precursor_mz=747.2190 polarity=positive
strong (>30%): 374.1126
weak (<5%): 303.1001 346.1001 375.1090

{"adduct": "[2M+H]+", "formula": "C16H16ClN7O2", "smiles": "O=C(c1cn(-c2ccccc2Cl)nn1)N1CCCC(c2nc(=O)[nH][nH]2)C1", "instrument": "Bruker timsTOF Pro 2", "collision_energy": "20 eV", "ccs": "258.0"}
